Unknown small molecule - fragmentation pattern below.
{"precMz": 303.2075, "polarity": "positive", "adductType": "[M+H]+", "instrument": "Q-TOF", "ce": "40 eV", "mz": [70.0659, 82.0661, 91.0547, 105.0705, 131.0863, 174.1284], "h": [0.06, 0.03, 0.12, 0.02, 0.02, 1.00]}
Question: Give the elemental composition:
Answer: C18H26N2O2
Question: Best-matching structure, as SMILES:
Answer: O=C(CCN1CCCC1Cc1ccccc1)N1CCOCC1
